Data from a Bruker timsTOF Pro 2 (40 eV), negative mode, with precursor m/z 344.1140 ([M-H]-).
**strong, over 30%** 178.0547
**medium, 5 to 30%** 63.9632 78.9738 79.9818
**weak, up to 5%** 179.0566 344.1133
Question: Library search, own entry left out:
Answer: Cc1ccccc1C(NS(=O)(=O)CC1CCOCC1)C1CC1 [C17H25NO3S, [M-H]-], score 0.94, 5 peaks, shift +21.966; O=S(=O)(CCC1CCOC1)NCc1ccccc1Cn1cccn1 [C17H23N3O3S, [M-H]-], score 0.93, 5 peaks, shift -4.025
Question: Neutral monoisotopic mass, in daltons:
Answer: 345.1210
Question: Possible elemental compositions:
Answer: C16H21F2NO3S (+0.7 ppm), C11H19N7O4S (-1.9 ppm), C10H17FN9O2P (-4.1 ppm), C14H23N3O3S2 (+9.3 ppm), C11H19F4N5OS (-9.8 ppm); 67 CHNOPSFCl formulas within 10 ppm
Question: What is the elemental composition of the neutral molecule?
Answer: C16H21F2NO3S
Question: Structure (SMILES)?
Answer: O=S(=O)(CC1CCCCO1)NC1CCCc2c(F)cc(F)cc21
